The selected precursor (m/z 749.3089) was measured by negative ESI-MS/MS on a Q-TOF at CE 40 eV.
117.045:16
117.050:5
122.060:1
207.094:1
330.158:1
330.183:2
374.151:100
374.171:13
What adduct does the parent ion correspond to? [2M-H]-
Best-fit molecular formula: C22H21N3O3
Peak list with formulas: 374.151 C22H20N3O3-, 117.045 C7H5N2-
Translate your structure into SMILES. O=C(O)C12CC(C(=O)NCc3cccc(Cn4cnc5ccccc54)c3)(C1)C2
Name: 3-[({3-[(1H-1,3-benzodiazol-1-yl)methyl]phenyl}methyl)carbamoyl]bicyclo[1.1.1]pentane-1-carboxylic acid
